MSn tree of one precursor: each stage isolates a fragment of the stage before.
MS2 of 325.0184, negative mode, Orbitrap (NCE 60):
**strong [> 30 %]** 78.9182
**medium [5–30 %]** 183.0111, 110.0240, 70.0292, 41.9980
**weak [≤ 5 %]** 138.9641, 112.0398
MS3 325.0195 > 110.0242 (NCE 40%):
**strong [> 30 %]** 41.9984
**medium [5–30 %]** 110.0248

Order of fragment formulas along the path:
C13H14BrN2O3- -(C8H10BrNO)-> C5H4NO2-
Question: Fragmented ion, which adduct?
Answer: [M-H]-
Question: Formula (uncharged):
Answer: C13H15BrN2O3
Question: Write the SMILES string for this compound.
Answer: C(NC(=O)C1CC1C(N)=O)c1cc(Br)cc(OC)c1
Question: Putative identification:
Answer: rac-(1R,2S)-N1-[(3-bromo-5-methoxyphenyl)methyl]cyclopropane-1,2-dicarboxamide
